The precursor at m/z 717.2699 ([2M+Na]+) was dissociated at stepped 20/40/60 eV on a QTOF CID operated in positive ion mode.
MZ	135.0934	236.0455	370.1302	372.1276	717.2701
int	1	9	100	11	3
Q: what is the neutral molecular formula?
C18H22ClN3O2
Report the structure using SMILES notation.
COc1cccc(Cl)c1CC(=O)N(C)C1CCCc2c1cnn2C
